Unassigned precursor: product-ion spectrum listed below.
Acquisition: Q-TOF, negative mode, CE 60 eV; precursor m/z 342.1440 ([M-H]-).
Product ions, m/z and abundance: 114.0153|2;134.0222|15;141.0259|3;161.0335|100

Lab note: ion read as [M-H]-, so M = 342.1440 + 1.0073 = 343.1513 Da.
Tolerance 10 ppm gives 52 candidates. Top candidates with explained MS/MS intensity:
C16H20F3N3O2 +1.5 ppm, 100%
C14H25N5OS2 +3.6 ppm, 100%
C10H25N5O6S -3.7 ppm, 100%
Both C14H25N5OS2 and C16H20F3N3O2 rationalize the MS/MS pattern to the same extent, and the correct formula is C16H20F3N3O2 (+1.5 ppm, RDBE 7).
Interpretation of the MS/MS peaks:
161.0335 C6H4F3N2-, loss of C10H15NO2
141.0259 C6H3F2N2-, loss of C10H16FNO2
Interpreted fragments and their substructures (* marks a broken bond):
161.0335 *Nc1cc(C(F)(F)F)ccn1
The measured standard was 1-butanoyl-N-[4-(trifluoromethyl)pyridin-2-yl]piperidine-2-carboxamide (C16H20F3N3O2), SMILES C(F)(F)(F)c1ccnc(NC(=O)C2CCCCN2C(=O)CCC)c1.
